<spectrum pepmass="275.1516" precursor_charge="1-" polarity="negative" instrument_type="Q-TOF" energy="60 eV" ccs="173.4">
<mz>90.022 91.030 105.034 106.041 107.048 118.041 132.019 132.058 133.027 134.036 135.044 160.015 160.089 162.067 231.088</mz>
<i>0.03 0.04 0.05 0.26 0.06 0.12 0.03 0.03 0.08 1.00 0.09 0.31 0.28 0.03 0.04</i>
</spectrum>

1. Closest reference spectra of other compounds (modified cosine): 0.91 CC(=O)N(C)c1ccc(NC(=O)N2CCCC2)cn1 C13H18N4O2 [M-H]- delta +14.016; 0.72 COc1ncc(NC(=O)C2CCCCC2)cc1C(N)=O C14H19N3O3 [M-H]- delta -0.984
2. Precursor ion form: [M-H]-
3. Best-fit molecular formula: C14H20N4O2
4. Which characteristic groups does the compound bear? amide, urea, pyridine, pyrrolidine
5. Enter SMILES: CCN(C(C)=O)c1ccc(NC(=O)N2CCCC2)cn1
